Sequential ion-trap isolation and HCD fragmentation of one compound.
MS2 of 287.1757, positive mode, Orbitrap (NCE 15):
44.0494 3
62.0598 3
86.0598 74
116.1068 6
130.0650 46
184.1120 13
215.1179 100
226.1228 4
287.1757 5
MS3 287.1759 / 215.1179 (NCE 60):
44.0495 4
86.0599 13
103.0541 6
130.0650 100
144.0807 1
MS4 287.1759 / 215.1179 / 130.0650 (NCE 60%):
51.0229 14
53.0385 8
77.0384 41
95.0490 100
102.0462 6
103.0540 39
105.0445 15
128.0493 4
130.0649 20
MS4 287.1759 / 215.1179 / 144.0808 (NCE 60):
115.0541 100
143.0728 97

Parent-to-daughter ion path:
C17H23N2O2+, minus C4H8O gives C13H15N2O+, minus C4H7NO gives C9H8N+
C17H23N2O2+, minus C4H8O gives C13H15N2O+, minus C3H5NO gives C10H10N+
{"adduct": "[M+H]+", "formula": "C17H22N2O2", "smiles": "[nH]1cc(CCC(=O)NCCOCC(=C)C)c2ccccc12"}
